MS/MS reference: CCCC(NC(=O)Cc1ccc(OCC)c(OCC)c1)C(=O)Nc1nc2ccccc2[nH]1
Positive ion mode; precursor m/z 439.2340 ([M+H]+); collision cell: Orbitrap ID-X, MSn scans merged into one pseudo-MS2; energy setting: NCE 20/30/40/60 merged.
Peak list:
mz,intensity,formula
65.038,346,C5H5+
72.080,107,C4H10N+
80.049,62,C5H6N+
92.049,282,C6H6N+
93.057,74,C6H7N+
107.060,42,C6H7N2+
134.071,999,C7H8N3+
439.234,47,C24H31N4O4+
